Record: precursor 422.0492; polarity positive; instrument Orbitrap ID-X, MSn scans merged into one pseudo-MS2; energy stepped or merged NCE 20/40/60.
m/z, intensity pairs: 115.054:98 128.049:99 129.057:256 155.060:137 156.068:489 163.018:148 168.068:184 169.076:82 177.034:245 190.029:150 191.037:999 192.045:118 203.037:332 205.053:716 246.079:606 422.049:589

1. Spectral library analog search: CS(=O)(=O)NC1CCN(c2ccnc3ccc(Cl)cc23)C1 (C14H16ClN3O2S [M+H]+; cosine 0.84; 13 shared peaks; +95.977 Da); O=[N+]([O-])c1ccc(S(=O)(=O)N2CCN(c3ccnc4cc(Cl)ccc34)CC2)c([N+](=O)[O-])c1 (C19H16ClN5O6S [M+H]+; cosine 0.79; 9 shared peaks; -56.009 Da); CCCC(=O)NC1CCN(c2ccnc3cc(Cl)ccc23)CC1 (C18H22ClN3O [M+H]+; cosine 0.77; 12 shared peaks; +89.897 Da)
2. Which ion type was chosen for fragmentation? [M+H]+
3. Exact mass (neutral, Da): 421.0419
4. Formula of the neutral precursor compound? C19H17Cl2N3O2S
5. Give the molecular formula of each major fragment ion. 246.079 C13H13ClN3+, 205.053 C11H10ClN2+, 203.037 C11H8ClN2+, 191.037 C10H8ClN2+, 156.068 C10H8N2+
6. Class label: Organoheterocyclic compounds > Diazinanes > Piperazines
7. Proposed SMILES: c1cc(N2CCN(S(=O)(=O)c3ccc(Cl)cc3)CC2)c2ccc(Cl)cc2n1
